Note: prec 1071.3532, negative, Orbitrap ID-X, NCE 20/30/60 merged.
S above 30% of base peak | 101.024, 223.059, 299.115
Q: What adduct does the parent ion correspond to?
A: [M-H]-
Q: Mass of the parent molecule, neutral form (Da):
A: 1072.3635
Q: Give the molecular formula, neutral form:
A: C48H64O27
Q: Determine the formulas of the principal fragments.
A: 101.024 C4H5O3-
Q: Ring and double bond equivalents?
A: 17
Q: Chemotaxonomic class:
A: Saccharolipids
Q: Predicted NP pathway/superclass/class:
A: Terpenoids > Monoterpenoids > Secoiridoid monoterpenoids
Q: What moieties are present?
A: ester; phenol; alcohol; methoxy; glycoside; benzene ring
Q: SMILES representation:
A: CC=C1C(OC2OC(CO)C(O)C(O)C2O)OC=C(C(=O)OC)C1CC(=O)OCC1OC(OCCc2ccc(O)cc2)C(OC(=O)CC2C(C(=O)OC)=COC(OC3OC(CO)C(O)C(O)C3O)C2=CC)C(O)C1O
Q: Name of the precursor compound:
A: Oleonuezhenide
Q: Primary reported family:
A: Oleaceae
